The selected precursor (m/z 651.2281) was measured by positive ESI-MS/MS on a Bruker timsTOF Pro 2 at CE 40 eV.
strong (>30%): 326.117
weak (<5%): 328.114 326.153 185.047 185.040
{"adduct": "[2M+H]+", "formula": "C14H19N3O4S"}
